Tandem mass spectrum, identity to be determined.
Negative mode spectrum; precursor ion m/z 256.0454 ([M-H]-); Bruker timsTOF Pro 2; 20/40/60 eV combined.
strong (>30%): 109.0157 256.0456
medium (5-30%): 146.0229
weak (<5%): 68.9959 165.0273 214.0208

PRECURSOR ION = C9H5F3N5O-
FORMULA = C9H6F3N5O
SMILES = O=C(Nc1nnc[nH]1)c1ccc(C(F)(F)F)nc1
NAME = N-(4H-1,2,4-triazol-3-yl)-6-(trifluoromethyl)pyridine-3-carboxamide
